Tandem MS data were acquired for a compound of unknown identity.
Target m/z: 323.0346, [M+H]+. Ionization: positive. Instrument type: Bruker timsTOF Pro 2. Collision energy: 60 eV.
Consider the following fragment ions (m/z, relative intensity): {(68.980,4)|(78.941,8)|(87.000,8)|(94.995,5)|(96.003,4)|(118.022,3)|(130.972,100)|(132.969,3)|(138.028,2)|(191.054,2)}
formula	C11H10ClF3N4S
smiles	n12c(nnc1C(F)(F)F)CN(Cc1cc(Cl)cs1)CC2
